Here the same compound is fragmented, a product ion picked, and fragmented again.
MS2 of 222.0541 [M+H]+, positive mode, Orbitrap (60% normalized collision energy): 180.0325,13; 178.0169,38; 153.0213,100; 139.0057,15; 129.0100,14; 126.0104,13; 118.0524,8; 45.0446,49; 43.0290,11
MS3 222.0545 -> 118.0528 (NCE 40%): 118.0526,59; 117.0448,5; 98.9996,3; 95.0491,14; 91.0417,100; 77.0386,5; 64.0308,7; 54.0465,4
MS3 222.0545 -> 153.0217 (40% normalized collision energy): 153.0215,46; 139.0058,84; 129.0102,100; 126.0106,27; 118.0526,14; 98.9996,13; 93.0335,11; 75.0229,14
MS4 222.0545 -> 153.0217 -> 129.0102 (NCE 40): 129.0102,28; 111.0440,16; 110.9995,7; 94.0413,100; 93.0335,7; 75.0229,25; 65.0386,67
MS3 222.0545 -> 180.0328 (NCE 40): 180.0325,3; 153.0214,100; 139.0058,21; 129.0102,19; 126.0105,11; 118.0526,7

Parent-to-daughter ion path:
C9H9ClN5+ -(CH2N2)-> C8H7ClN3+
Question: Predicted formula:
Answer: C9H8ClN5
Question: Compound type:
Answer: Triazines / Aminotriazines
Question: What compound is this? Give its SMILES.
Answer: Nc1ncnc(Nc2ccc(Cl)cc2)n1
Question: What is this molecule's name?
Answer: Chlorazanil
